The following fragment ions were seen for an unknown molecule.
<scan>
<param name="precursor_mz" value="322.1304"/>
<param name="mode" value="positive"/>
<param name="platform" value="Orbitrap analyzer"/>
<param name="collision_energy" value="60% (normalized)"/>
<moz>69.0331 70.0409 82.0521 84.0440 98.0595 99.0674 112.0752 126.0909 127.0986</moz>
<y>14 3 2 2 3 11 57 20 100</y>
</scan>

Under [M+H]+, neutral M equals 322.1304 - 1.0073 = 321.1231 Da.
Accurate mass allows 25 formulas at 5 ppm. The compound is C16H20ClN3O2 (-4.0 ppm, 8 rings plus double bonds).
Breaking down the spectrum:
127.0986 C7H13NO+, loss of C9H8ClN2O
126.0909 C7H12NO+, loss of C9H9ClN2O
112.0752 C6H10NO+, loss of C10H11ClN2O
99.0674 C5H9NO+, loss of C11H12ClN2O
98.0595 C5H8NO+, loss of C11H13ClN2O
69.0331 C4H5O+, loss of C12H16ClN3O
Annotation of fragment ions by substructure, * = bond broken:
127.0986 *CCCNC(=O)C(*)(C)C
126.0909 *CCCNC(=O)C(*)(C)C
112.0752 *CCNC(=O)C(*)(C)C
99.0674 *CNC(=O)C(*)(C)C
With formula C16H20ClN3O2, the structure that explains the spectrum is CC(C)(Oc1ccc(Cl)cc1)C(=O)NCCCn1ccnc1.
